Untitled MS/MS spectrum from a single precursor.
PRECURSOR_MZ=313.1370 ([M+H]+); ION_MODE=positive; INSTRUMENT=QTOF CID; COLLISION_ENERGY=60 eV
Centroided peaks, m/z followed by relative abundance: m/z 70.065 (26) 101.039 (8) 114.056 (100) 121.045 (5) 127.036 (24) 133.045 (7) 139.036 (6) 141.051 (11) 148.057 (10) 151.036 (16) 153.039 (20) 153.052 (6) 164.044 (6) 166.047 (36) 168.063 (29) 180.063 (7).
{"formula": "C15H18F2N2O3", "smiles": "O=C1OCCN1CCN1CCOC(c2ccc(F)c(F)c2)C1"}
